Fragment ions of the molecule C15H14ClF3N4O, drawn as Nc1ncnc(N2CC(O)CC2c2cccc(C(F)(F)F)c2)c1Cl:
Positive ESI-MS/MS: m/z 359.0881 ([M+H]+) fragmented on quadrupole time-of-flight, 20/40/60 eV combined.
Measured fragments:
above 30% of base peak | 359.089 [C15H15ClF3N4O+] 187.039 [C6H8ClN4O+]
5-30% | 177.052 158.036 129.010
below 5% | 341.078 [C15H13ClF3N4+] 157.028 151.062 [C6H7N4O+] 145.027 [C4H6ClN4+] 143.002 130.018 123.067 95.049
